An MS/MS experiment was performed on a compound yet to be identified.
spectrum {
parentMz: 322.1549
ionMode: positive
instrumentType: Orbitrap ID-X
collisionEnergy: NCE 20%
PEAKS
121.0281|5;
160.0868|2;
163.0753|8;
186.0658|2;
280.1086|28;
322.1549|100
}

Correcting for [M+H]+, the parent compound comes out at 322.1549 - 1.0073 = 321.1476 Da.
Tolerance 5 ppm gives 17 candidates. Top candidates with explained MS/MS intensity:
C19H19N3O2 -0.3 ppm, 100%
C10H21FN7O2P -0.7 ppm, 91%
C9H17F2N9O2 +0.9 ppm, 96%
C11H21ClFN7O -1.2 ppm, 91%
C13H25Cl2N5 -3.4 ppm, 96%
With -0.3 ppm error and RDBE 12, C19H19N3O2 fits the fragments better than the alternatives.
Main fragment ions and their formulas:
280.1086 C16H14N3O2+, loss of propene (C3H6)
163.0753 C10H11O2+, loss of C9H9N3
121.0281 C7H5O2+, loss of C12H15N3
The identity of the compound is CC(C)Oc1ccc(C(=O)Nc2cccc(-c3ccn[nH]3)c2)cc1, formula C19H19N3O2.
